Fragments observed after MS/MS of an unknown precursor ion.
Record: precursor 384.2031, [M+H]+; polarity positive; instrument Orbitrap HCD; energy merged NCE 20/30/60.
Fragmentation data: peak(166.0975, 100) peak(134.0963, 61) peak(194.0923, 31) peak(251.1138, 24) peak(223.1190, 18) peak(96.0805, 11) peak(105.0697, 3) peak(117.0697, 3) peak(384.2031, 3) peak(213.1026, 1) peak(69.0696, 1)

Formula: C20H25N5O3
Groups: amide; benzene ring
Smiles: C(=O)(CNC(=O)Cn1nc2n(c1=O)CCCCC2)N1CCc2ccccc2C1
